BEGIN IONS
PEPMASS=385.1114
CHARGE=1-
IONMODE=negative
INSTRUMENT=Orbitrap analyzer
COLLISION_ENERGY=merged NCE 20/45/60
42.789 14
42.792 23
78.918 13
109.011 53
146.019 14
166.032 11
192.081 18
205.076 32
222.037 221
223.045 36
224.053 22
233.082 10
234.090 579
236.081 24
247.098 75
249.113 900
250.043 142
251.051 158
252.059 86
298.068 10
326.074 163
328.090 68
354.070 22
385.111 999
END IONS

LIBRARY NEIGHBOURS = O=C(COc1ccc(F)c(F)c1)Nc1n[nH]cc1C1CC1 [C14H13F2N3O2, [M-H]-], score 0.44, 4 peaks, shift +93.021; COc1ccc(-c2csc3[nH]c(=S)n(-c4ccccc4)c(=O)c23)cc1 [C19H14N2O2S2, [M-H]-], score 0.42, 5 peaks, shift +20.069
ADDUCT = [M-H]-
FORMULA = C22H18N4OS
PRECURSOR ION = C22H17N4OS-
FRAGMENTS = 328.090 C20H14N3S-, 326.074 C20H12N3S-, 252.059 C14H10N3S-, 250.043 C14H8N3S-, 205.076 C14H9N2-, 109.011 C6H5S-
CLASS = Thioethers / Aryl thioethers
NAME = Axitinib
SMILES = CNC(=O)c1ccccc1Sc1ccc2c(C=Cc3ccccn3)n[nH]c2c1
